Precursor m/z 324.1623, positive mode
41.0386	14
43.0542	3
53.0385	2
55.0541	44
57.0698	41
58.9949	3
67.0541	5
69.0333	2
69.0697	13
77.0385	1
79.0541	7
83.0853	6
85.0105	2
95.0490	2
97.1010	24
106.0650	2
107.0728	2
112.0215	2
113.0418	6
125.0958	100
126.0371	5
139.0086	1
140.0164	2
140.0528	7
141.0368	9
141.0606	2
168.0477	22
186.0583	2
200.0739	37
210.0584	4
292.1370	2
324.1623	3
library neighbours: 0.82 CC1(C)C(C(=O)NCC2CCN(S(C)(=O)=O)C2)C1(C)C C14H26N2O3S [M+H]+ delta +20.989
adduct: [M+H]+
formula: C17H25NO3S
fragments: 125.0958 C8H13O+, 57.0698 C4H9+, 55.0541 C4H7+
diagnostic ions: 57.0698 = butyl cation
groups: ester, amide, methoxy, thiophene
smiles: Cc1sc(NC(=O)C2C(C)(C)C2(C)C)c(C(=O)OC)c1CC
instrument: Orbitrap ID-X, MSn scans merged into one pseudo-MS2
collision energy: merged NCE 15/20/40/60
